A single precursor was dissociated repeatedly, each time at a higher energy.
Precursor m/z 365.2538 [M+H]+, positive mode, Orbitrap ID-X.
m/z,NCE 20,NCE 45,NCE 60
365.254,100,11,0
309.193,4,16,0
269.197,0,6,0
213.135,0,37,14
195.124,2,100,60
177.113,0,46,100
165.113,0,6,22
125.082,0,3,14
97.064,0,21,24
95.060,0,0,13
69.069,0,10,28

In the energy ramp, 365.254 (C19H33N4O3+) starts as the base peak and 177.113 (C9H13N4+) ends as it.
Q: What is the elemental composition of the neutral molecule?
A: C19H32N4O3
Q: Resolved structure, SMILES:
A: CC(C)Cn1c(C2CCCO2)nnc1N1CC(C)OC2(CCOCC2)C1
